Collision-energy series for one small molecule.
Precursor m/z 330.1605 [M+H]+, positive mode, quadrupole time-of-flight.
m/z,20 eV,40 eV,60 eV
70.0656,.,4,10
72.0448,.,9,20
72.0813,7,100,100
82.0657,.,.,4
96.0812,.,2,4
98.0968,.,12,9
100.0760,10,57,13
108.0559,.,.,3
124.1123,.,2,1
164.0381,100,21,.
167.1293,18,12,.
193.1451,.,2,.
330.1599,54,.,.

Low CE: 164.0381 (C5H10NO3S+) most intense. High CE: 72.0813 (C4H10N+) most intense.
{"fragments": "167.1293 C8H15N4+; 164.0381 C5H10NO3S+; 100.0760 C5H10NO+; 98.0968 C6H12N+; 72.0813 C4H10N+; 72.0448 C3H6NO+", "formula": "C13H23N5O3S", "smiles": "CC(C(=O)N(C)C)S(=O)(=O)N1CCCC(Cn2cncn2)C1", "name": "N,N-dimethyl-2-({3-[(1H-1,2,4-triazol-1-yl)methyl]piperidin-1-yl}sulfonyl)propanamide"}
